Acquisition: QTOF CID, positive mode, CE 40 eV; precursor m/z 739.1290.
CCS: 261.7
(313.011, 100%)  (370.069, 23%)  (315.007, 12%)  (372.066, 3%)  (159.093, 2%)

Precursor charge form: [2M+H]+. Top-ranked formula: C18H15N3O2S2. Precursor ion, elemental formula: C36H31N6O4S4+. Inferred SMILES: O=C(NC1CC1)c1cccc(NC(=O)c2csc(-c3cccs3)n2)c1.
